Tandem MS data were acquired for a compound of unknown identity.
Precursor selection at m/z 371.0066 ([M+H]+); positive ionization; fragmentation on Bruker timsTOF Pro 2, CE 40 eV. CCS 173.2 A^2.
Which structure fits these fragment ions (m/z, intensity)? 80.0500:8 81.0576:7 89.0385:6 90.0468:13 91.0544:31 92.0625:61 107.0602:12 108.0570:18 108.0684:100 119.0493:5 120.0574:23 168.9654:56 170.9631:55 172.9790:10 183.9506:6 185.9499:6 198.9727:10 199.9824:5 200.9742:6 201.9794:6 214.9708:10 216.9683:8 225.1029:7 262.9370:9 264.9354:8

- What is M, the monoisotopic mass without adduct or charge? 369.9987
- For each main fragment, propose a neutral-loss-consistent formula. 168.9654 C7H6Br+, 120.0574 C8H8O+, 108.0684 C6H8N2+, 92.0625 C7H8+, 91.0544 C7H7+
- m/z 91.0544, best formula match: C7H7+
- Product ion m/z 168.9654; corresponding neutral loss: C7H10N2O3S
- Molecular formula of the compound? C14H15BrN2O3S
- 2D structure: COc1cc(C)c(Br)cc1S(=O)(=O)Nc1ncccc1C
